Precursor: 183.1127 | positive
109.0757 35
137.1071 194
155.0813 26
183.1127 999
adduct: [M+H]+
candidate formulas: C9H14N2O2 (-0.6 ppm), C4H15ClN6 (+4.1 ppm)
formula: C9H14N2O2
rdbe: 4
smiles: CCn1nc(C)c(CC(=O)O)c1C
name: (1-ethyl-3,5-dimethyl-1H-pyrazol-4-yl)acetic acid
instrument: Orbitrap ID-X
collision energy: NCE 20
